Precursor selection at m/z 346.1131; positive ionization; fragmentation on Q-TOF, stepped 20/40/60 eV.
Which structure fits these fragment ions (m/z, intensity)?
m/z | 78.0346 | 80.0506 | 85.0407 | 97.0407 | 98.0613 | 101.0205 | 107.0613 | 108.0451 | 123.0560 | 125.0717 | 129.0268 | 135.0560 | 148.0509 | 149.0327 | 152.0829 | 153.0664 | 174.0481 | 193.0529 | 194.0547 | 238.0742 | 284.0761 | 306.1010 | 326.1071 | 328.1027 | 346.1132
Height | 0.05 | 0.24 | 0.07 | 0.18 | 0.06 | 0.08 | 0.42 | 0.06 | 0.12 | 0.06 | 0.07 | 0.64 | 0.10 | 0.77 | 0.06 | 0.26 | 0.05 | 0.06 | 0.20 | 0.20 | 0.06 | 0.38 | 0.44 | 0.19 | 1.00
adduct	[M+H]+
neutral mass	345.1049
candidate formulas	C12H19ClF3N3O3 (-2.6 ppm), C13H14F3N5O3 (+2.8 ppm), C13H22F3NO2S2 (+4.1 ppm), C11H25ClN3O3PS (+4.5 ppm), C11H19N7O2S2 (+4.8 ppm); 73 CHNOPSFCl formulas within 10 ppm
formula	C13H14F3N5O3
fragments	328.1027 C13H13F3N5O2+, 326.1071 C13H14F2N5O3+, 306.1010 C13H13FN5O3+, 194.0547 C6H7F3N3O+, 153.0664 C7H9N2O2+, 149.0327 C5H4F3N2+, 148.0509 C7H6N3O+, 85.0407 C3H5N2O+
smiles	O=C(Cn1ccc(C(F)(F)F)n1)NC1COCC1Oc1cn[nH]c1
name	N-[(3S,4S)-4-(1H-pyrazol-4-yloxy)oxolan-3-yl]-2-[3-(trifluoromethyl)-1H-pyrazol-1-yl]acetamide
